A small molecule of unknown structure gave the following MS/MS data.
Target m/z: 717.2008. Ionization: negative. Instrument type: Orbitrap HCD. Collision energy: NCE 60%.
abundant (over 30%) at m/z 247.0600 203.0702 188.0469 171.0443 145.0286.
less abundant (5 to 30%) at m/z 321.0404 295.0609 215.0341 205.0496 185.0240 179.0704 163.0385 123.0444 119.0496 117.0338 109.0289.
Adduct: [M-H]-
Formula: C34H38O17
Rdbe: 16
Class: Organooxygen compounds
Smiles: c1(-c2cc(OC)cc(=O)o2)c(C)cc(OC2OC(CO)C(O)C(O)C2O)cc1OC1OC(CO)C(O)C(O)C1OC(=O)C=Cc1ccc(O)cc1
Name: Aloenin B
Main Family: Asphodelaceae
